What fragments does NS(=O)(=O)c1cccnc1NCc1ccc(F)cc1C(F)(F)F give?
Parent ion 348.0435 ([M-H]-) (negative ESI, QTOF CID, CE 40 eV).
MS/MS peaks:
mz 157.0079 intens 1.00
mz 163.0182 intens 0.82
mz 93.0464 intens 0.66
mz 182.0033 intens 0.40
mz 224.0623 intens 0.18
mz 118.0417 intens 0.18
mz 348.0435 intens 0.14
mz 124.9942 intens 0.10
mz 107.0499 intens 0.10
mz 143.0112 intens 0.07
mz 288.0237 intens 0.07
mz 79.9814 intens 0.06
